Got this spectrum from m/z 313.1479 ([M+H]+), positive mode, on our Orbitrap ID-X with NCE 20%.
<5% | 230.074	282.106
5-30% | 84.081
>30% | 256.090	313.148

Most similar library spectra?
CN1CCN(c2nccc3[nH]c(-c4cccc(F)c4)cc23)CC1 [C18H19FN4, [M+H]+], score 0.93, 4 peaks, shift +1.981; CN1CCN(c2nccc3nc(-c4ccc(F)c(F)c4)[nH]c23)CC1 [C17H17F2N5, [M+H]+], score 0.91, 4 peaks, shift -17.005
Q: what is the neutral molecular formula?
C17H20N4S
Formula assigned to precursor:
C17H21N4S+
Note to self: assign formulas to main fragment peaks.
256.090 C14H14N3S+; 84.081 C5H10N+
Precursor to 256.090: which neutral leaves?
C3H7N
Into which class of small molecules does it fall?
Organoheterocyclic compounds / Benzodiazepines
Structure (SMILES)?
Cc1cc2c(s1)Nc1ccccc1N=C2N1CCN(C)CC1
Title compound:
olanzapine
